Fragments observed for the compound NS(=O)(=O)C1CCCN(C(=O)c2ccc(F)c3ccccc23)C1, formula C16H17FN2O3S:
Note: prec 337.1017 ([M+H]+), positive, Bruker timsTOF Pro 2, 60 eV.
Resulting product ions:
mz,intensity,formula
145.0454,999,C10H6F+
173.0417,212,
125.0395,128,
99.0236,22,
